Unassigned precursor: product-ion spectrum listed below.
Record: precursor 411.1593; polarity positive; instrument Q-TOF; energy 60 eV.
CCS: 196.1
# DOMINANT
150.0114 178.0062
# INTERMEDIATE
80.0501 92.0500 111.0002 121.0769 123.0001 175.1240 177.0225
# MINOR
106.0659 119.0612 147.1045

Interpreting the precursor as [M+H]+ gives M = 411.1593 - 1.0073, i.e. 410.1520 Da.
Taking C22H23ClN4O2 from the 169 candidates at 10 ppm (+2.6 ppm error, RDBE 13).
Annotated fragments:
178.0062 C9H5ClNO+, loss of C13H19N3O
177.0225 C9H6ClN2+, loss of C13H18N2O2
150.0114 C8H5ClN+, loss of C14H19N3O2
92.0500 C6H6N+, loss of C16H18ClN3O2
80.0501 C5H6N+, loss of C17H18ClN3O2
Pieces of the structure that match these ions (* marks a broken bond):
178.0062 *c1onc(-c2ccccc2Cl)c1*
92.0500 *Cc1ccncc1
80.0501 *c1ccncc1
Hence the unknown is Cc1onc(-c2ccccc2Cl)c1C(=O)NC1CCN(Cc2ccncc2)CC1, corresponding to C22H23ClN4O2.
